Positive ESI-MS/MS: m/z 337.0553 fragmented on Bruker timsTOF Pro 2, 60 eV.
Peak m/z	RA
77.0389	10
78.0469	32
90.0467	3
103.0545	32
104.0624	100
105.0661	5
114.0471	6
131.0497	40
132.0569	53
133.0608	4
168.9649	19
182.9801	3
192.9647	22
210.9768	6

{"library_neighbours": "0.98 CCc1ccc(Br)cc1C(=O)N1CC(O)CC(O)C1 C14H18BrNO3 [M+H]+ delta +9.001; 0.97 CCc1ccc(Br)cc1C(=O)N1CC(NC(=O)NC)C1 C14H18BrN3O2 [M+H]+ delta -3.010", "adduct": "[M+H]+", "formula": "C15H17BrN2O2", "fragments": "132.0569 C9H8O+; 131.0497 C9H7O+; 104.0624 C8H8+", "smiles": "CCc1nc(CNC(=O)c2cc(Br)ccc2CC)co1"}
